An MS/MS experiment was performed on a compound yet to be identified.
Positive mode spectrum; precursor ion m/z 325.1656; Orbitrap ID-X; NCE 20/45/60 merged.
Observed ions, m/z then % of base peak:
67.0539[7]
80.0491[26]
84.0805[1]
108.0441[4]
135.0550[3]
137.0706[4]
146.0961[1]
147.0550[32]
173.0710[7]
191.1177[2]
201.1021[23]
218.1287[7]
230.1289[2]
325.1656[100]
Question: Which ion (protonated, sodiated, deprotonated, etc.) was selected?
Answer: [M+H]+
Question: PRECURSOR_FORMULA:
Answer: C18H21N4O2+
Question: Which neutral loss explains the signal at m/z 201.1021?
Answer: C6H8N2O
Question: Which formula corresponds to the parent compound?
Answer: C18H20N4O2
Question: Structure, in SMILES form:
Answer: C1(CNC(=O)Cn2cccc2)CCCN1c1nc2ccccc2o1
